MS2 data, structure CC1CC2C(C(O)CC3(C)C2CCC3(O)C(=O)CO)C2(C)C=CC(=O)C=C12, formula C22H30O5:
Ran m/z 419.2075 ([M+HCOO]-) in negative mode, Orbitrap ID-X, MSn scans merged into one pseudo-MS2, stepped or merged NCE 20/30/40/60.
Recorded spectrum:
> 44.998 <243>
> 125.060 <146> <C7H9O2->
> 135.081 <87> <C9H11O->
> 158.037 <258>
> 159.045 <1000> <C10H7O2->
> 160.052 <114> <C10H8O2->
> 201.091 <80> <C13H13O2->
> 209.096 <93> <C15H13O->
> 294.125 <303> <C19H18O3->
> 309.148 <473> <C20H21O3->
> 327.159 <77> <C20H23O4->
> 343.190 <995> <C21H27O4->
